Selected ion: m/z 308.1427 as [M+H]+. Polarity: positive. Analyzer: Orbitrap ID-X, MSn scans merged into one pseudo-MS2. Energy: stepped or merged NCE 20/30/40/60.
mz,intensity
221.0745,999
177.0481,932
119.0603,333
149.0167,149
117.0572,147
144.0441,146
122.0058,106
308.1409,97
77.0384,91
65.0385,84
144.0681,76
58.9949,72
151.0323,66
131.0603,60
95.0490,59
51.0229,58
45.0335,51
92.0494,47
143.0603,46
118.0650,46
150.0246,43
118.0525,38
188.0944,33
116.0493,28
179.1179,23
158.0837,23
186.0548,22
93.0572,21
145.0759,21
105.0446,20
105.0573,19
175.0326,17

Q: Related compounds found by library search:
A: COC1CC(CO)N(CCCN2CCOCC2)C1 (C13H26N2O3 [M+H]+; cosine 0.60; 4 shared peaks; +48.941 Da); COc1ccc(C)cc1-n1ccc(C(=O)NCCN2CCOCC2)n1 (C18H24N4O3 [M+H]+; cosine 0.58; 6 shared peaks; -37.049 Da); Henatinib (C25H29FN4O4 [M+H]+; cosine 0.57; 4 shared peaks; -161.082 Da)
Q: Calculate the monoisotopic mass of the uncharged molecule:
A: 307.1354
Q: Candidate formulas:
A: C15H21N3O2S (-0.1 ppm), C9H20F3N3O5 (-0.3 ppm), C12H19F2N3O4 (+3.5 ppm); 15 CHNOPSFCl formulas within 5 ppm
Q: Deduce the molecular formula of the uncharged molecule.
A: C15H21N3O2S
Q: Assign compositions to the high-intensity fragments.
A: 221.0745 C11H13N2OS+; 177.0481 C9H9N2S+; 149.0167 C7H5N2S+; 144.0681 C9H8N2+; 144.0441 C9H6NO+; 119.0603 C7H7N2+; 117.0572 C8H7N+; 77.0384 C6H5+
Q: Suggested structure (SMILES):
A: CCCC(=O)NC(=S)Nc1ccccc1N1CCOCC1
